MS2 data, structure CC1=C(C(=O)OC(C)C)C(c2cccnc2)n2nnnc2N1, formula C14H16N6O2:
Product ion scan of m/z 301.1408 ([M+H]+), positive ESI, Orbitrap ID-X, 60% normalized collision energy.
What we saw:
30-100%: 80.0491, 117.0445, 118.0523, 144.0555, 158.0712
5-30%: 131.0602, 135.0551, 143.0603
